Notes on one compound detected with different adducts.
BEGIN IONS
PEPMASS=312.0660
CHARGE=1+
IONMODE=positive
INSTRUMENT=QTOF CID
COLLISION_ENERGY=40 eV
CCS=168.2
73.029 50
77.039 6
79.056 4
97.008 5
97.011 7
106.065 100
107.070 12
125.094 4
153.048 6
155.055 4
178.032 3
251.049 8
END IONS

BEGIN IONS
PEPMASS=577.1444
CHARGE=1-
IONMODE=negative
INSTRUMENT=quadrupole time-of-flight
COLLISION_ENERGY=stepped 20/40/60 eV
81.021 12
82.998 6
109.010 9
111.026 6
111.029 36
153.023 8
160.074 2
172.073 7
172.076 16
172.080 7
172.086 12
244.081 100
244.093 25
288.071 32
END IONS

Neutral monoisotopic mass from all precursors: 289.0768 from 312.0660 as [M+Na]+, 289.0758 from 577.1444 as [2M-H]-.
{"formula": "C15H15NO3S", "fragments": "from the [M+Na]+ precursor, 251.049 C14H12NaOS+; 178.032 C9H8NOS+; 106.065 C7H8N+; 97.011 C5H5S+; 77.039 C6H5+", "smiles": "O=C(CCc1cccs1)NC(C(=O)O)c1ccccc1"}
